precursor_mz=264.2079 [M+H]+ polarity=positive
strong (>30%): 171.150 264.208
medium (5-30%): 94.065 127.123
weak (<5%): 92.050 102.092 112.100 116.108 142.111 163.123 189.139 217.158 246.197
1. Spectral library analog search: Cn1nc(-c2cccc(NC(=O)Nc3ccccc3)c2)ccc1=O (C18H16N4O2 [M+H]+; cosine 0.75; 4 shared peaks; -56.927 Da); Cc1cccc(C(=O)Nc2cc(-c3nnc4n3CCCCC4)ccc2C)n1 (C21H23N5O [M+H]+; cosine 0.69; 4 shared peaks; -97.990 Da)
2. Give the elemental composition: C15H25N3O
3. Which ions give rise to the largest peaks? 171.150 C9H19N2O+, 127.123 C7H15N2+, 102.092 C5H12NO+, 94.065 C6H8N+
4. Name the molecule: 1-{2-ethyl-4-[(pyridin-3-yl)methyl]piperazin-1-yl}propan-2-ol
5. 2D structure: CCC1CN(Cc2cccnc2)CCN1CC(C)O
6. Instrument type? Bruker timsTOF Pro 2
7. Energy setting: 20 eV
8. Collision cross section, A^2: 165.6
